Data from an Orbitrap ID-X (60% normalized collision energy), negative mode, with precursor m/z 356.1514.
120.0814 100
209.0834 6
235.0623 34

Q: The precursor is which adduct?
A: [M-H]-
Q: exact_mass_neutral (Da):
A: 357.1590
Q: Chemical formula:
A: C21H19N5O
Q: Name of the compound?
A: 1-(3,4-DIMETHYLPHENYL)-3-[2-(PYRIDIN-4-YL)IMIDAZO[1,2-A]PYRIDIN-3-YL]UREA
Q: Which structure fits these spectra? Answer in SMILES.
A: Cc1ccc(NC(=O)Nc2c(-c3ccncc3)nc3ccccn23)cc1C
